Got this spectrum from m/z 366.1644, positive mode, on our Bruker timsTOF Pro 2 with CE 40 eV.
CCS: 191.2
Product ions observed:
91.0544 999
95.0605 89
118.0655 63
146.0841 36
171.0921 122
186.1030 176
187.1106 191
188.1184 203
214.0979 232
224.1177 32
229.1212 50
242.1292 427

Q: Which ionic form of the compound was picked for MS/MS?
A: [M+H]+
Q: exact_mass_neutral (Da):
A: 365.1562
Q: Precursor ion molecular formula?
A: C21H24N3OS+
Q: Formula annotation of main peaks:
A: 242.1292 C14H16N3O+, 214.0979 C12H12N3O+, 188.1184 C11H14N3+, 186.1030 C11H12N3+, 91.0544 C7H7+
Q: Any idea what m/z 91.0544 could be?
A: C7H7+
Q: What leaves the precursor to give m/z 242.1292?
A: C7H8S
Q: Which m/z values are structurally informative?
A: 91.0544 = benzyl/tropylium
Q: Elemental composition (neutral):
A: C21H23N3OS
Q: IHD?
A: 12
Q: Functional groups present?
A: amide; thioether; benzene ring; pyrazole
Q: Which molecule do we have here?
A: 3-(benzylsulfanyl)-N-(3,5-dimethyl-1-phenyl-1H-pyrazol-4-yl)propanamide
Q: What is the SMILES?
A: Cc1nn(-c2ccccc2)c(C)c1NC(=O)CCSCc1ccccc1
